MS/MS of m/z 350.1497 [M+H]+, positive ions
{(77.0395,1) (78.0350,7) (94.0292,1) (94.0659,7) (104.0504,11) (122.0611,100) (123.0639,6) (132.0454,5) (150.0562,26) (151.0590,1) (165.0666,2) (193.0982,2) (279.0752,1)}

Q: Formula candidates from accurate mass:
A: C15H19F4N3O2 (+3.1 ppm), C15H22F3N3OS (-3.3 ppm), C8H16F5N9O (+7.5 ppm); 63 CHNOPSFCl formulas within 10 ppm
Q: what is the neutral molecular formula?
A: C15H19F4N3O2
Q: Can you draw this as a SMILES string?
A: CCOc1cccnc1C(=O)N1CCN(CC(F)(F)C(F)F)CC1
Q: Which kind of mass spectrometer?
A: Bruker timsTOF Pro 2
Q: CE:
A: 40 eV
Q: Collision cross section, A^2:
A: 176.7
